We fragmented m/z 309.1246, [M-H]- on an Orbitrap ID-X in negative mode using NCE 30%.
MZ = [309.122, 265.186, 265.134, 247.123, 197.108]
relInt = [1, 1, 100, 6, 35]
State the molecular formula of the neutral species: C18H18N2O3
Elucidated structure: Cc1ccc(Cc2ccccn2)cc1NC(=O)C1(C(=O)O)CC1
